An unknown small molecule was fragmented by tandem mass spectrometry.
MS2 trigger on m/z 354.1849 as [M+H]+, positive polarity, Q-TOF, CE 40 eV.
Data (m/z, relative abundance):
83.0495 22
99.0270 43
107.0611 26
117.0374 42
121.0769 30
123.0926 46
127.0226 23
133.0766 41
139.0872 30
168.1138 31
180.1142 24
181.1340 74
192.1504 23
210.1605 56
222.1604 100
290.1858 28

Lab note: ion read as [M+H]+, so M = 354.1849 - 1.0073 = 353.1776 Da.
42 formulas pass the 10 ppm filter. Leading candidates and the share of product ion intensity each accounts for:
C17H27N3O3S +0.9 ppm, 100%
C12H22F3N7O2 -3.1 ppm, 94%
C13H23N9OS +8.5 ppm, 100%
Coverage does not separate C17H27N3O3S from C13H23N9OS; the formula is C17H27N3O3S (+0.9 ppm, RDBE 6).
Candidate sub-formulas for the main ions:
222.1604 C12H20N3O+, loss of C5H8O2S
210.1605 C11H20N3O+, loss of C6H8O2S
181.1340 C10H17N2O+, loss of C7H11NO2S
123.0926 C7H11N2+, loss of C10H17NO3S
99.0270 C5H7S+, loss of C12H21N3O3
We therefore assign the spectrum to CC(C)n1cc(C2CN(C(=O)C3(O)CCSCC3)CC2CO)cn1, a compound of formula C17H27N3O3S.
